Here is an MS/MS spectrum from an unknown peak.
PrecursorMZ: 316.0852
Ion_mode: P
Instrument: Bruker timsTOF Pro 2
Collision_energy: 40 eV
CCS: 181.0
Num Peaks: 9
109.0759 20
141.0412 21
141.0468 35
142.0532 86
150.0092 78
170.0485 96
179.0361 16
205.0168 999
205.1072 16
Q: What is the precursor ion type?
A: [M+H-NH3]+
Q: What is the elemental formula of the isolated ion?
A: C16H15ClN3O2+
Q: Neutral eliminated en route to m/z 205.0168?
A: C6H9NO
Q: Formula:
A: C16H17ClN4O2
Q: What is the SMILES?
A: c1cn(-c2ccc(Cl)cc2)nc1C(=O)NC1(C(N)=O)CCCC1
